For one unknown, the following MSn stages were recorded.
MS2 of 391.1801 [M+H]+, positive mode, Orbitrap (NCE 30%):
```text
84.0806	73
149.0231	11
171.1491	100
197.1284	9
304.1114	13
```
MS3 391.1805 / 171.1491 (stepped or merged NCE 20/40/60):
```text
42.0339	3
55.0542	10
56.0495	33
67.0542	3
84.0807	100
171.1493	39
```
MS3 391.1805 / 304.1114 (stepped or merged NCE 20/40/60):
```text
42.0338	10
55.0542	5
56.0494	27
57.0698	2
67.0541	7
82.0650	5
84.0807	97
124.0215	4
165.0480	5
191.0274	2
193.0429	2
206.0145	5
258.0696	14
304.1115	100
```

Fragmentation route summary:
C19H27N4O3S+, minus C10H8N2O2S gives C9H19N2O+
C19H27N4O3S+, minus C4H9NO gives C15H18N3O2S+
So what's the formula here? C19H26N4O3S. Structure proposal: O(C)c1cc2nc(C)sc2cc1NC(=O)N1CCCC1CN1CCOCC1.
